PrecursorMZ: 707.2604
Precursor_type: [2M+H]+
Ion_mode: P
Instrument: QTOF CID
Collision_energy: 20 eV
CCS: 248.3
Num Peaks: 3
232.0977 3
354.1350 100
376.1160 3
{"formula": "C20H19NO5", "precursor_ion": "C40H39N2O10+", "smiles": "C1(c2ccc3c(c2)OCO3)CCCN1C(=O)Cc1cccc(C(=O)O)c1", "name": "3-{2-[2-(1,3-dioxaindan-5-yl)pyrrolidin-1-yl]-2-oxoethyl}benzoic acid"}
